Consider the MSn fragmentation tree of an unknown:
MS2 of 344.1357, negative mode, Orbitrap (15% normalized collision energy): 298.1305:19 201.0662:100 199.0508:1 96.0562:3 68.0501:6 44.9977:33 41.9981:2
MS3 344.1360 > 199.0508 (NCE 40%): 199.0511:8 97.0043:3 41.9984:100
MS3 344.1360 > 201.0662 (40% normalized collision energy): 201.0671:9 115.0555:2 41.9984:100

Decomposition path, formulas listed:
C16H18N5O4- -(C5H9N3O2)-> C11H9N2O2-
- Which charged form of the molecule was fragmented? [M+HCOO]-
- Which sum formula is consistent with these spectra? C15H17N5O2
- What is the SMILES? CCn1nncc1C(=O)N1Cc2ccccc2CC1C(N)=O
